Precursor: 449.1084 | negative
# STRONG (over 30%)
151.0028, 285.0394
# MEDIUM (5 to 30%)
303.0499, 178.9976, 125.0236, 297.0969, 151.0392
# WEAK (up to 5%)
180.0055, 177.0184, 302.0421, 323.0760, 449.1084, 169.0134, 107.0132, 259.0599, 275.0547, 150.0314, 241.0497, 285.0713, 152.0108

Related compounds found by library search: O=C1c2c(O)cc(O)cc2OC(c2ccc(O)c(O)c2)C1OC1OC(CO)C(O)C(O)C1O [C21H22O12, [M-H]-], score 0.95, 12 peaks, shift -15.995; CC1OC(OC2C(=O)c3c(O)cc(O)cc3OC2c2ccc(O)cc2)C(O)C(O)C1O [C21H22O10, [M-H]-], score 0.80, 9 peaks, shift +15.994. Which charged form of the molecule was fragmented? [M-H]-. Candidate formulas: C21H22O11 (-1.2 ppm), C17H24ClF5N2O2S (-2.3 ppm), C17H30Cl2F2N2OS2 (+2.7 ppm), C15H27ClO13 (+3.7 ppm), C19H21ClFN6O2P (+4.6 ppm); 166 CHNOPSFCl formulas within 5 ppm. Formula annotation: C21H22O11. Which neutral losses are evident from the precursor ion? C6H10O4 (an anhydro-deoxyhexose) to 303.0499. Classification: Flavonoids / Flavonoid glycosides. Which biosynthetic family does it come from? Shikimates and Phenylpropanoids / Flavonoids. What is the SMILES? CC1OC(OC2C(=O)c3c(O)cc(O)cc3OC2c2ccc(O)c(O)c2)C(O)C(O)C1O. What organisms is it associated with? Smilax glabra, Vitis vinifera and others. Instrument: Orbitrap ID-X. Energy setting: NCE 30%.
